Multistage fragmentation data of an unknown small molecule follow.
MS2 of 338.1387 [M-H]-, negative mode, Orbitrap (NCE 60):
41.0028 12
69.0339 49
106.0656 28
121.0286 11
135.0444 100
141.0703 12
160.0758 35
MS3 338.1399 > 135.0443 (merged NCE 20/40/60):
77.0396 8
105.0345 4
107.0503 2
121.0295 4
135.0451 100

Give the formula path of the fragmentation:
C20H20NO4- -(C12H13NO2)-> C8H7O2-
{"formula": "C20H21NO4", "name": "2-Oxo-2-phenylethyl 5-oxo-5-(4-toluidino)pentanoate", "smiles": "Cc1ccc(NC(=O)CCCC(=O)OCC(=O)c2ccccc2)cc1"}
